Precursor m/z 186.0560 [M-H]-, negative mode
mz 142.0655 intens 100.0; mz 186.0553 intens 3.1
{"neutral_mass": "187.0633", "candidate_formulas": "C11H9NO2 (-0.3 ppm), C6H10ClN5 (+4.3 ppm)", "formula": "C11H9NO2", "class": "Organoheterocyclic compounds > Quinolines and derivatives", "smiles": "c1cccc2nc(C)cc(C(=O)O)c12", "instrument": "Orbitrap ID-X", "collision_energy": "NCE 20%"}
